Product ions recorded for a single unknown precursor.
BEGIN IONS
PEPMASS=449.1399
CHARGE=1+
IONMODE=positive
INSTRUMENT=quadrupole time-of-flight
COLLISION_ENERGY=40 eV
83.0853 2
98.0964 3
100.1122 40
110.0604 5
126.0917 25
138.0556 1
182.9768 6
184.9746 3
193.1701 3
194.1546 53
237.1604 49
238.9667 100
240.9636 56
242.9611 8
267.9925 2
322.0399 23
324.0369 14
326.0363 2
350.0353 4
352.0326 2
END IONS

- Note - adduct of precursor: [M+H]+
- Which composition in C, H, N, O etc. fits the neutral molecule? C23H26Cl2N2O3
- So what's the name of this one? 1-{1-[5-(2,3-dichlorophenyl)furan-2-carbonyl]piperidine-4-carbonyl}azepane
- Structure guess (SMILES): O=C(c1ccc(-c2cccc(Cl)c2Cl)o1)N1CCC(C(=O)N2CCCCCC2)CC1
